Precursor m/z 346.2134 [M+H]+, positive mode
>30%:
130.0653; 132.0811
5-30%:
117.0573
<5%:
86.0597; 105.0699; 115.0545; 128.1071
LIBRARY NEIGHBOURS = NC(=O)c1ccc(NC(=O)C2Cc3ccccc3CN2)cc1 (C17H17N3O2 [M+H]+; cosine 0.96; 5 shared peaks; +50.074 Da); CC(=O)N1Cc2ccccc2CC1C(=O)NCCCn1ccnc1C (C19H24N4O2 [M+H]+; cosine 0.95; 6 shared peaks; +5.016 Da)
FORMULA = C19H27N3O3
NAME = (3S)-2-acetyl-N-[1-(morpholin-4-yl)propan-2-yl]-1,2,3,4-tetrahydroisoquinoline-3-carboxamide
SMILES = CC(=O)N1Cc2ccccc2CC1C(=O)NC(C)CN1CCOCC1
INSTRUMENT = Bruker timsTOF Pro 2
COLLISION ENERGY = 60 eV
CCS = 179.8
